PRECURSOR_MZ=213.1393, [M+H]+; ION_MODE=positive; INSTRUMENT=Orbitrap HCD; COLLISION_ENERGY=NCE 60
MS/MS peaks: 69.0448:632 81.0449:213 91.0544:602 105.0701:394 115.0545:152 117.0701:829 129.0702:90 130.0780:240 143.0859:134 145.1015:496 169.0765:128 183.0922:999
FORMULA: C14H16N2
GROUPS: benzene ring, imidazole
SMILES: CCC1(c2cnc[nH]2)Cc2ccccc2C1
NAME: Atipamezole
